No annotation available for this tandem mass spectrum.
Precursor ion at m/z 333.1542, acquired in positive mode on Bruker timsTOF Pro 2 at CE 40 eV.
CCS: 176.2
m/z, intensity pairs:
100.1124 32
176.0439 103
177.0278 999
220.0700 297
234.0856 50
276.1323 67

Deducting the [M+H]+ adduct from the precursor gives 333.1542 - 1.0073 = 332.1469 Da.
Got 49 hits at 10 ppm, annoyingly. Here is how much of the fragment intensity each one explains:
C11H20F4N4O3 -0.7 ppm, 100%
C14H19F3N4O2 +2.7 ppm, 100%
C12H16N10O2 +3.5 ppm, 100%
C16H20N4O4 -4.6 ppm, 100%
Tie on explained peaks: C14H19F3N4O2 vs C12H16N10O2. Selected C14H19F3N4O2 at +2.7 ppm, RDBE 6.
Explained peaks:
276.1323 C12H17F3N3O+, loss of C2H3NO
234.0856 C9H11F3N3O+, loss of C5H9NO
220.0700 C8H9F3N3O+, loss of C6H11NO
177.0278 C6H4F3N2O+, loss of C8H16N2O
176.0439 C6H5F3N3+, loss of C8H15NO2
Identification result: 4-[1-methyl-5-(trifluoromethyl)-1H-pyrazole-3-carbonyl]-1-(2-methylpropyl)piperazin-2-one (C14H19F3N4O2) with SMILES CC(C)CN1CCN(C(=O)c2cc(C(F)(F)F)n(C)n2)CC1=O.
